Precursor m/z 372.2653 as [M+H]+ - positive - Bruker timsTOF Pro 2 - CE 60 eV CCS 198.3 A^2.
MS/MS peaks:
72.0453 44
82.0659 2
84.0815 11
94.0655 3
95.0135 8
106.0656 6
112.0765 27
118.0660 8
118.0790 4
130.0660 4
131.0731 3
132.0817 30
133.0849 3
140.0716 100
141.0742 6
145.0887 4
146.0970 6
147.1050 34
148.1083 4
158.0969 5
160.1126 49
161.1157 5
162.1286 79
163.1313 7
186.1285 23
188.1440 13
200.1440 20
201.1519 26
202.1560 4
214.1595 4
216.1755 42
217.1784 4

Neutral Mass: 371.2573
Precursor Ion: C22H34N3O2+
Fragments: 216.1755 C15H22N+, 162.1286 C11H16N+, 160.1126 C11H14N+, 140.0716 C7H10NO2+, 72.0453 C3H6NO+
Formula: C22H33N3O2
Rdbe: 8
Groups: amide; aniline nitrogen; benzene ring; piperidine
Smiles: CN(C)C(=O)C1CC1C(=O)NC1CCN(c2ccc(C(C)(C)C)cc2)CC1
